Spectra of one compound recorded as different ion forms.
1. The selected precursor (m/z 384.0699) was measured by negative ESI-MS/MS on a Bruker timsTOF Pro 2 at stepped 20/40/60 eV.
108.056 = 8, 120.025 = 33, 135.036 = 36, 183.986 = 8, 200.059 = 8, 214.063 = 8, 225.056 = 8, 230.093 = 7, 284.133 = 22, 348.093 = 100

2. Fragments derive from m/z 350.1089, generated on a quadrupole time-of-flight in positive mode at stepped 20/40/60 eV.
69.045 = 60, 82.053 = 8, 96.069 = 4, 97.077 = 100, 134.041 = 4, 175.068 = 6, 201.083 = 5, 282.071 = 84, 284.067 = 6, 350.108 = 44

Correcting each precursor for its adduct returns 349.1005 from 384.0699 as [M+Cl]-; 349.1016 from 350.1089 as [M+H]+.
FORMULA: C15H16FN5O2S
FRAGMENTS: from the [M+Cl]- precursor, 348.093 C15H15FN5O2S-, 120.025 C7H3FN-, 108.056 C5H6N3-
SMILES: CN1CCN(S(=O)(=O)c2ccc(F)cc2C#N)CC1c1ncc[nH]1
